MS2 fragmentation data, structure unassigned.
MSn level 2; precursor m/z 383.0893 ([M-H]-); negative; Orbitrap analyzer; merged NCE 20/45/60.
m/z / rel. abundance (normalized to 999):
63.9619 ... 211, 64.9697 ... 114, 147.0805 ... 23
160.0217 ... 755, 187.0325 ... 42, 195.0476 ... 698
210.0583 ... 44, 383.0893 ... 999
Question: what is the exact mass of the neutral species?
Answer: 384.0966
Question: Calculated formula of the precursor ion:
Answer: C20H19N2O2S2-
Question: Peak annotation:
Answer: 210.0583 C10H12NO2S-, 195.0476 C10H11O2S-, 187.0325 C10H7N2S-, 160.0217 C9H6NS-, 64.9697 HO2S-, 63.9619 O2S-
Question: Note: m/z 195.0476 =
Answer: C10H11O2S-
Question: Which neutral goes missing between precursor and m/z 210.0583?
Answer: C10H7NS
Question: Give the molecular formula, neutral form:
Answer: C20H20N2O2S2
Question: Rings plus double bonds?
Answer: 12
Question: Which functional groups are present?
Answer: sulfonamide; benzene ring; pyridine; thiophene
Question: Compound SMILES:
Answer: O=S(=O)(NCc1cccnc1-c1cccs1)c1ccc2c(c1)CCCC2
